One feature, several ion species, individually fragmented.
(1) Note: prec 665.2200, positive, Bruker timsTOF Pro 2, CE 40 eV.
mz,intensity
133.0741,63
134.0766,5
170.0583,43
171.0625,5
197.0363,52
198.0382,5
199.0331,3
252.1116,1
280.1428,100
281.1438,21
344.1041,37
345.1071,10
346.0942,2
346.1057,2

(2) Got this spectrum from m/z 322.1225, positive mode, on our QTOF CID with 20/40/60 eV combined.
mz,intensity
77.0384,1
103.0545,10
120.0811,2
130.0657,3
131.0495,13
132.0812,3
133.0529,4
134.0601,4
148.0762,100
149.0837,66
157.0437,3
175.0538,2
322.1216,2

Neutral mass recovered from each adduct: 321.1154 from 665.2200 as [2M+Na]+, 321.1152 from 322.1225 as [M+H]+.
FORMULA	C15H19N3O3S
FRAGMENTS	from the [M+H]+ precursor, 149.0837 C9H11NO+, 148.0762 C9H10NO+, 134.0601 C8H8NO+, 131.0495 C9H7O+, 103.0545 C8H7+
SMILES	CC(C)n1cnc(S(=O)(=O)N2CCCc3cccc(O)c32)c1
